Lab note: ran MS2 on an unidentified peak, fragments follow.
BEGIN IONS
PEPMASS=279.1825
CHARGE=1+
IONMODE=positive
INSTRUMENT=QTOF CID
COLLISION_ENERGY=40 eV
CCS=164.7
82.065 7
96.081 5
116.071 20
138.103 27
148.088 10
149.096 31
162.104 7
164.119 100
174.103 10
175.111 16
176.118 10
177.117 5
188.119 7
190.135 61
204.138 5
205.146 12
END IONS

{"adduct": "[M+H]+", "precursor_ion": "C14H23N4O2+", "neutral_losses": "C3H6O2 (C3H6O2 (methyl acetate or propionic acid)) to 205.146", "formula": "C14H22N4O2", "rdbe": "6", "smiles": "COCC(=O)N1CCN(c2nccc(C(C)C)n2)CC1"}
